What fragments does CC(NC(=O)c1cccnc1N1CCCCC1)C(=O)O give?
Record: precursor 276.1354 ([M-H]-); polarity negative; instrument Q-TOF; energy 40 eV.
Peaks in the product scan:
tall (> 30 %): 215.106, 147.056 [C8H7N2O-], 132.033 [C7H4N2O-]. medium (5–30 %): 230.129 [C13H16N3O-], 187.086 [C11H11N2O-], 161.108 [C10H13N2-], 161.106, 161.056, 132.040, 120.044. short (≤ 5 %): 147.046.
Ion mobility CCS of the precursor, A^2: 167.3
